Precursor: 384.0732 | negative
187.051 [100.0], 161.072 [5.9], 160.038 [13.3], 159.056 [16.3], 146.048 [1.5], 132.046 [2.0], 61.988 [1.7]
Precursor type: [M+Cl]-. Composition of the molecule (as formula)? C17H14F3N3O2. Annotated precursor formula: C17H14ClF3N3O2-. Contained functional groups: amide; nitrile; benzene ring; pyridine; trifluoromethyl. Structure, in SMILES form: Cc1cc(C)n(CC(=O)Nc2ccccc2C(F)(F)F)c(=O)c1C#N. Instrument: Orbitrap ID-X. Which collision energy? 60% (normalized).
